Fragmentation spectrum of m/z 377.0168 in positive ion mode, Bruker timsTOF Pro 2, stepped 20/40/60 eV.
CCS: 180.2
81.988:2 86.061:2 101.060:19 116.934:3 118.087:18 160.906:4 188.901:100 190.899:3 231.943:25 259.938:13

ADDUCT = [M+H]+
FORMULA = C13H17BrN2O4S
PRECURSOR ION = C13H18BrN2O4S+
FRAGMENTS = 259.938 C8H7BrNO2S+; 231.943 C7H7BrNOS+; 188.901 C5H2BrOS+; 118.087 C5H12NO2+; 101.060 C5H9O2+
RDBE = 6
GROUPS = ester, amide, methoxy, thiophene, aryl bromide
SMILES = COC(=O)CCCNC(=O)C(C)NC(=O)c1ccc(Br)s1
